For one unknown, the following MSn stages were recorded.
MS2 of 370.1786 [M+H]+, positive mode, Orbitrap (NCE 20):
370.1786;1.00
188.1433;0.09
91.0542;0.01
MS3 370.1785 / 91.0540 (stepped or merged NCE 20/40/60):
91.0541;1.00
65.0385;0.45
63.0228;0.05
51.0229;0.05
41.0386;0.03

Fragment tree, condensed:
C20H25ClN5+, minus C13H18ClN5 gives C7H7+
Question: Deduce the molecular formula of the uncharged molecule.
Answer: C20H24ClN5
Question: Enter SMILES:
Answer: CC1CCN(Cc2ccccc2)CC1N(C)c1nc(Cl)nc2[nH]ccc12
Question: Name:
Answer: N-((3S,4S)-1-benzyl-4-methylpiperidin-3-yl)-2-chloro-N-methyl-7H-pyrrolo[2,3-d]pyrimidin-4-amine
